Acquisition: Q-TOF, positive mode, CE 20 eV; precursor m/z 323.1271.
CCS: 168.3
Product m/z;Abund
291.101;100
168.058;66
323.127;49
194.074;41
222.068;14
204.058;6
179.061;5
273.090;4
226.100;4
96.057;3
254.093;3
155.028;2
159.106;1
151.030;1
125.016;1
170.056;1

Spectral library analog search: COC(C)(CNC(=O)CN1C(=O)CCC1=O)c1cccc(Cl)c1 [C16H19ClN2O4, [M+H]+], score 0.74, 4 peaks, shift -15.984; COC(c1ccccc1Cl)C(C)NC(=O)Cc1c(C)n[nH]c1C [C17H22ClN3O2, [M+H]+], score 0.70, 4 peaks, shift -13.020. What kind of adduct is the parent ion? [M+H]+. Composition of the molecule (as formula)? C15H19ClN4O2. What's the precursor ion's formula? C15H20ClN4O2+. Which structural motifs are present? amide; methoxy; benzene ring; aryl chloride. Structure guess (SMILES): COC(c1ccc(Cl)cc1)C(C)NC(=O)C(C)n1cncn1.
